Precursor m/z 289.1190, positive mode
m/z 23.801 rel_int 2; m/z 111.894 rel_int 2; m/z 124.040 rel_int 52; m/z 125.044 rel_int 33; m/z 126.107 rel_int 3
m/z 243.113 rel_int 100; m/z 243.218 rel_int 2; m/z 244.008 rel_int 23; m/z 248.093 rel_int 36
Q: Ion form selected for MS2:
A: [M+H]+
Q: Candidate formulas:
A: C15H16N2O4 (+2.5 ppm), C7H21ClN6O2S (-6.2 ppm), C6H15F3N8S (+8.6 ppm), C12H20N2O4S (-9.2 ppm); 37 CHNOPSFCl formulas within 10 ppm
Q: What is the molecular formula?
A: C15H16N2O4
Q: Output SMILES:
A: Cc1nc(C)c(C(=O)NC(Cc2ccccc2)C(=O)O)o1
Q: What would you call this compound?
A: 2-[(2,4-dimethyl-1,3-oxazol-5-yl)formamido]-3-phenylpropanoic acid
Q: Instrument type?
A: Bruker timsTOF Pro 2
Q: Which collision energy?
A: 20 eV
Q: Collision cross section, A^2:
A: 250.3
